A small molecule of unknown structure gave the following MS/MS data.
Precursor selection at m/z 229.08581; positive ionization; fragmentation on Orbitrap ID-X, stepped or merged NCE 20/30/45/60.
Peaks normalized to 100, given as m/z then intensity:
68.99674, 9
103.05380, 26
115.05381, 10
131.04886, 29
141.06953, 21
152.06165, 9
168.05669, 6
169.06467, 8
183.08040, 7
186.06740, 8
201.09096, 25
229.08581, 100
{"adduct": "[M+H]+", "precursor_ion": "C14H13O3+", "neutral_losses": "CO (carbon monoxide) to 201.09096", "formula": "C14H12O3", "rdbe": "9", "class": "Phenylpropanoids and polyketides / Kavalactones", "smiles": "COc1cc(C=Cc2ccccc2)oc(=O)c1", "name": "Desmethoxyyangonin"}
